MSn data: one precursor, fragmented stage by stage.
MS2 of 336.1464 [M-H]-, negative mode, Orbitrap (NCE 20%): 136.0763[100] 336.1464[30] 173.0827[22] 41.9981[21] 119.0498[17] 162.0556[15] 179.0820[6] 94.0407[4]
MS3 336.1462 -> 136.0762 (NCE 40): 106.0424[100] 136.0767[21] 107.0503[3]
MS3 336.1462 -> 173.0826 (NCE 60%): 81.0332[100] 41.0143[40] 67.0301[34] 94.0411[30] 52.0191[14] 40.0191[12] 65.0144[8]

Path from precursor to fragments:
C18H18N5O2- -(C10H8N4O)-> C8H10NO-
C18H18N5O2- -(C9H9NO2)-> C9H9N4-
Question: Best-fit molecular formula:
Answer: C18H19N5O2
Question: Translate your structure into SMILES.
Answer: O=C(NCCc1ccc(O)cc1)Nc1ccn(Cc2ccccn2)n1
